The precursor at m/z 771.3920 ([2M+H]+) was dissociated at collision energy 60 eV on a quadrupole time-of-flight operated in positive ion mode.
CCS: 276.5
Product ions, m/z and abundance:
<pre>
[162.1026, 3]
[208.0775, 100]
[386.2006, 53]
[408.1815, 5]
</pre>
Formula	C20H24FN5O2
Smiles	O=C(NCc1nnc(C2CC2)n1C1CC1)c1ccc(N2CCOCC2)c(F)c1
